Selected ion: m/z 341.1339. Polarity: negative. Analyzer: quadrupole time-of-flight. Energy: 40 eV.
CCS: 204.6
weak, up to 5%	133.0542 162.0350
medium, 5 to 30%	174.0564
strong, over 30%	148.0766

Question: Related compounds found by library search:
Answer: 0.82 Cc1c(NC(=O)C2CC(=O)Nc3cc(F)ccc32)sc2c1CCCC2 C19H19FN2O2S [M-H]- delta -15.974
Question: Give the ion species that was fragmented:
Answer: [M-H]-
Question: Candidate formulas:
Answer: C18H27ClO2S (-2.5 ppm), C19H22N2O2S (+2.9 ppm), C11H18N8O5 (+3.4 ppm), C13H27ClN2O4S (+9.3 ppm), C13H27O8P (-9.3 ppm); 65 CHNOPSFCl formulas within 10 ppm
Question: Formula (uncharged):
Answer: C19H22N2O2S
Question: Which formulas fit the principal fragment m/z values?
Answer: 174.0564 C10H8NO2-; 148.0766 C9H10NO-
Question: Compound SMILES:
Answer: CC(=O)Nc1ccc(CC(=O)Nc2sc3c(c2C)CCCC3)cc1
